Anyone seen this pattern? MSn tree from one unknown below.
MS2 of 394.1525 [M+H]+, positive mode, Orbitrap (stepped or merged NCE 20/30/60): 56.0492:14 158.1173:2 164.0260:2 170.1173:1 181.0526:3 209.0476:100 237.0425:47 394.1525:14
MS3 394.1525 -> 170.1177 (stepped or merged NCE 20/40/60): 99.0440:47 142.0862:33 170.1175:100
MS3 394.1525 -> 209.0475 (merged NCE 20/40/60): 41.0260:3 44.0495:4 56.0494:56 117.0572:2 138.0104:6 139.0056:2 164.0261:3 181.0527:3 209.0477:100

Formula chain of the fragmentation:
C19H25ClN3O4+ -(C10H9ClN2O2)-> C9H16NO2+
C19H25ClN3O4+ -(C9H15NO3)-> C10H10ClN2O+
formula: C19H24ClN3O4
smiles: CCOC(=O)C1CCCN(C(=O)CN2CCN(c3cccc(Cl)c3)C2=O)C1
